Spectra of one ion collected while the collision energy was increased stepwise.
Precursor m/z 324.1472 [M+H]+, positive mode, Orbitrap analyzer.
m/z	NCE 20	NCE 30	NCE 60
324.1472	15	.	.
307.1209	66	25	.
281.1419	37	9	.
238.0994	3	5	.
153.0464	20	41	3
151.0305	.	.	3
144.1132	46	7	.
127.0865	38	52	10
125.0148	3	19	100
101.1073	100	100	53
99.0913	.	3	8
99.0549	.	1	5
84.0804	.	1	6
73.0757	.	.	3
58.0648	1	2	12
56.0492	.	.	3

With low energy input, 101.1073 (C5H13N2+) is the prominent product ion; with high energy input, 125.0148 (C7H6Cl+) is.
1. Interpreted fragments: 307.1209 C16H20ClN2O2+; 281.1419 C15H22ClN2O+; 153.0464 C9H10Cl+; 144.1132 C6H14N3O+; 127.0865 C6H11N2O+; 125.0148 C7H6Cl+; 101.1073 C5H13N2+; 58.0648 C3H8N+
2. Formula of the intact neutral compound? C16H22ClN3O2
3. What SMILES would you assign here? CC(Cc1cccc(Cl)c1)C(=O)N1CCCN(C(N)=O)CC1
